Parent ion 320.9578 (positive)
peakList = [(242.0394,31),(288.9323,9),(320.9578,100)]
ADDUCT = [M+H]+
FORMULA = C14H9BrO2S
PRECURSOR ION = C14H10BrO2S+
FRAGMENTS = 288.9323 C13H6BrOS+; 242.0394 C14H10O2S+
SMILES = COc1cc2ccccc2c(=O)c2cc(Br)sc12
NAME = 2-Bromo-10-methoxy-1-thiabenzo[f]azulen-4-one
INSTRUMENT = Orbitrap ID-X
COLLISION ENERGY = 20% (normalized)
